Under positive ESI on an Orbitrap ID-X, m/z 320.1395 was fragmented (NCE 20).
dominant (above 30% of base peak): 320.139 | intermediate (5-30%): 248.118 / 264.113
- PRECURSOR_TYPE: [M+H]+
- Which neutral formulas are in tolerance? C19H17N3O2 (+0.5 ppm), C14H20F3N3S (-2.4 ppm), C8H20ClF2N7O2 (-4.0 ppm), C17H22NO3P (-4.7 ppm); 21 CHNOPSFCl formulas within 5 ppm
- Formula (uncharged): C19H17N3O2
- Substructures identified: ester; aniline nitrogen; benzene ring; pyrimidine
- Enter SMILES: c1(N2CCc3ccccc32)nc(C(=O)OCC)nc2ccccc12
- Known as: ethyl 4-(2,3-dihydro-1H-indol-1-yl)quinazoline-2-carboxylate
